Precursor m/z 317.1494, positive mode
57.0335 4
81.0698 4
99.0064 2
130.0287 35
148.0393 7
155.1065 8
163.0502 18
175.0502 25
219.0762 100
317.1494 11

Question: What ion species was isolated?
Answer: [M+H]+
Question: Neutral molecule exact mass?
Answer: 316.1423
Question: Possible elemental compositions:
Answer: C17H20N2O4 (-0.6 ppm), C11H21N6O3P (+2.7 ppm), C10H26ClN4O3P (-3.1 ppm), C17H23ClF2O (+5.0 ppm), C8H19F3N8S (+5.0 ppm); 23 CHNOPSFCl formulas within 5 ppm
Question: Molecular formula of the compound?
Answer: C17H20N2O4
Question: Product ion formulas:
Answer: 219.0762 C11H11N2O3+; 175.0502 C9H7N2O2+; 163.0502 C8H7N2O2+; 155.1065 C9H15O2+; 57.0335 C3H5O+
Question: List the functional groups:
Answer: benzene ring
Question: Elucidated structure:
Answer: O=c1[nH]n(CC2COC3(CCCCC3)O2)c(=O)c2ccccc12
Question: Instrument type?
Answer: Orbitrap ID-X
Question: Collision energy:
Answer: merged NCE 15/20/60
